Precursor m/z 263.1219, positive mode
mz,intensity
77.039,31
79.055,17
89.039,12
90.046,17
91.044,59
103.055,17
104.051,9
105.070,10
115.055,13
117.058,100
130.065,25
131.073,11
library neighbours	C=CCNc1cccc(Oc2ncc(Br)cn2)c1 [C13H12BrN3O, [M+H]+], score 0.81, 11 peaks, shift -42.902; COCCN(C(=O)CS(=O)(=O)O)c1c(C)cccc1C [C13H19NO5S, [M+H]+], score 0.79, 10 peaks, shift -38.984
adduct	[M+H]+
neutral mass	262.1140
candidate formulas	C11H19FN2O2S (-1.9 ppm), C14H18N2OS (+2.4 ppm), C16H19ClO (+8.3 ppm), C7H15FN8S (+8.3 ppm); 20 CHNOPSFCl formulas within 10 ppm
formula	C14H18N2OS
diagnostic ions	77.039 = phenyl
groups	amide; aniline nitrogen; thioether; benzene ring
smiles	C=CCNc1cccc(C(=O)N2CCSCC2)c1
instrument	Bruker timsTOF Pro 2
collision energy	60 eV
ccs	161.7
